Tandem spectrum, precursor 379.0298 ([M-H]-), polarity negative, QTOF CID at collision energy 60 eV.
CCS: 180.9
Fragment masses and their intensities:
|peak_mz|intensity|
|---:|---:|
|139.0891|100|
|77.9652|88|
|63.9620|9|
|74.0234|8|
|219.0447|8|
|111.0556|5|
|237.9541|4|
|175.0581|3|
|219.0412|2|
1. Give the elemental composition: C14H18Cl2N2O4S
2. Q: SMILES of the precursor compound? c1(S(=O)(=O)NC2CCN(CC(=O)O)CC2)c(Cl)ccc(C)c1Cl
